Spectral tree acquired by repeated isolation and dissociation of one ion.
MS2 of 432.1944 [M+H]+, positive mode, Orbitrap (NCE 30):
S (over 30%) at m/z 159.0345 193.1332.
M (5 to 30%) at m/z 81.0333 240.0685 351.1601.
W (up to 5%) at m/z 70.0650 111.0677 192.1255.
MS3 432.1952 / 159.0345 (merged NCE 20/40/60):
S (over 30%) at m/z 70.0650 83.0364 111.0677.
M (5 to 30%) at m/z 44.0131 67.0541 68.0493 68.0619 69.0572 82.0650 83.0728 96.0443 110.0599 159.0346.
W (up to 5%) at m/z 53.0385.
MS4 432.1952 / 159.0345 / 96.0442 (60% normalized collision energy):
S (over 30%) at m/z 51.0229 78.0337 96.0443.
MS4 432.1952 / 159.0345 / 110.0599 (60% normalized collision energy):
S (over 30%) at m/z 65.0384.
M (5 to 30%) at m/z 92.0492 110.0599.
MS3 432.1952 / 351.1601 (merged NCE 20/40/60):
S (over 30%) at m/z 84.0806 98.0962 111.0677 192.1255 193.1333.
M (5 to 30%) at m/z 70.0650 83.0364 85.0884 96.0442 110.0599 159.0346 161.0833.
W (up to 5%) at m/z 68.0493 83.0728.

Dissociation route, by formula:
C22H30N3O4S+, minus C16H21N2O2 gives C6H9NO2S+, minus CH3OS gives C5H6NO+
C22H30N3O4S+, minus C16H21N2O2 gives C6H9NO2S+, minus HOS gives C6H8NO+
Based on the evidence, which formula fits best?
C22H29N3O4S
Molecule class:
Organooxygen compounds / Ethers
Give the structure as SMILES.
O=C(C[S+]([O-])Cc1ccco1)NCC=CCOc1cc(CN2CCCCC2)ccn1
Chemical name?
lafutidine
